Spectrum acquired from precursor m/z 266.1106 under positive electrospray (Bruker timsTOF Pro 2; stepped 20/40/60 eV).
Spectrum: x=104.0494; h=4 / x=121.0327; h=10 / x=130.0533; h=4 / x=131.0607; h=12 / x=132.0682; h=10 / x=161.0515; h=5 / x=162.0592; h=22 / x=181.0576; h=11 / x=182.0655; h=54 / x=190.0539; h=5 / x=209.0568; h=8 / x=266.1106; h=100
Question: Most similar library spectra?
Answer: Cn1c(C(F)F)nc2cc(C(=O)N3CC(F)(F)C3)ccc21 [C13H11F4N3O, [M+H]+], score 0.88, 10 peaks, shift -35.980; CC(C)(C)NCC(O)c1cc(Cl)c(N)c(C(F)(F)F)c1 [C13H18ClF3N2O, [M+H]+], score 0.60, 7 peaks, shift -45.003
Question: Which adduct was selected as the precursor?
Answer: [M+H]+
Question: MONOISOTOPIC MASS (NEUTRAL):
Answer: 265.1027
Question: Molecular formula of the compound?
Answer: C13H13F2N3O
Question: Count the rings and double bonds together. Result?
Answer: 8
Question: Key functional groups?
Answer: amide; benzene ring; imidazole
Question: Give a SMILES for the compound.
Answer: Cn1c(C(F)F)nc2cc(C(=O)NC3CC3)ccc21
Question: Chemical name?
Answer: N-cyclopropyl-2-(difluoromethyl)-1-methyl-1H-1,3-benzodiazole-5-carboxamide
